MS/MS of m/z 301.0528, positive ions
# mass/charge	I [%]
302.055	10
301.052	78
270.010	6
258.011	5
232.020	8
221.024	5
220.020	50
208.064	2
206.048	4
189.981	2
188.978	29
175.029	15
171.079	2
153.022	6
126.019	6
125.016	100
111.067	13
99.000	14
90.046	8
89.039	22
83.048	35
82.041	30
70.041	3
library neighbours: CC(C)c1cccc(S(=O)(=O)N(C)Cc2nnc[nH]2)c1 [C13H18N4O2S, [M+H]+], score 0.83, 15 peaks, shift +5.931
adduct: [M+H]+
neutral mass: 300.0448
formula: C11H13ClN4O2S
fragments: 220.020 C8H11ClNO2S+; 188.978 C7H6ClO2S+; 125.016 C7H6Cl+; 89.039 C7H5+; 82.041 C3H4N3+
rdbe: 7
smiles: Cc1cccc(S(=O)(=O)N(C)Cc2nnc[nH]2)c1Cl
name: 2-chloro-N,3-dimethyl-N-[(4H-1,2,4-triazol-3-yl)methyl]benzene-1-sulfonamide
instrument: Bruker timsTOF Pro 2
collision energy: 20/40/60 eV combined
ccs: 165.8
